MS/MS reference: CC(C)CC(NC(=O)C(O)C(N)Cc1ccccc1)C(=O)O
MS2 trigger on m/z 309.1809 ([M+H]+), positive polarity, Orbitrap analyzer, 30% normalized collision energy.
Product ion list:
mz & Relative \\
86.0960 & 63 \\
120.0804 & 999 \\
132.1016 & 24 \\
144.1015 & 92 \\
150.0910 & 24 \\
